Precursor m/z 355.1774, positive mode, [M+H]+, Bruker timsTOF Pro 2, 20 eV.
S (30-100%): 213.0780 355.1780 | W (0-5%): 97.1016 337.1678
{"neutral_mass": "354.1692", "formula": "C19H22N4O3", "fragments": "337.1678 C19H21N4O2+, 213.0780 C11H9N4O+, 97.1016 C7H13+", "groups": "alcohol, benzene ring, pyrimidine", "smiles": "CC(C)(C)CC(O)Cc1nc(-c2ccc(Oc3ncccn3)cc2)no1"}
